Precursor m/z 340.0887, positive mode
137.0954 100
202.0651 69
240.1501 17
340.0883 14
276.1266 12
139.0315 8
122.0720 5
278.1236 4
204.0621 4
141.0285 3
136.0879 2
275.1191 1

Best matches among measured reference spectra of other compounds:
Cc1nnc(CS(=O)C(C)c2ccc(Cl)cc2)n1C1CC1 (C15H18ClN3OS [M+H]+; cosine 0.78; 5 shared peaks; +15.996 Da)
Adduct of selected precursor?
[M+H]+
Which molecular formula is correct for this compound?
C15H18ClN3O2S
Which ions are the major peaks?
139.0315 C8H8Cl+; 122.0720 C6H8N3+
Q: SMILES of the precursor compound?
Cc1nnc(CS(=O)(=O)C(C)c2ccccc2Cl)n1C1CC1
Substance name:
3-{[1-(2-chlorophenyl)ethanesulfonyl]methyl}-4-cyclopropyl-5-methyl-4H-1,2,4-triazole
Instrument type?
Bruker timsTOF Pro 2
CE:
20 eV
CCS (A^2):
170.1
